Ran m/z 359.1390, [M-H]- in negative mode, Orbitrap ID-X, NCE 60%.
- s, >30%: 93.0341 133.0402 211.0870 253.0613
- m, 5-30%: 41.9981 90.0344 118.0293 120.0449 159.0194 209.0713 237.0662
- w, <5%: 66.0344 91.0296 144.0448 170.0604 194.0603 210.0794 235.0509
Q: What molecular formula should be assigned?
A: C22H20N2O3
Q: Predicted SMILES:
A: CCOc1ccccc1C(=O)Nc1cccc(NC(=O)c2ccccc2)c1
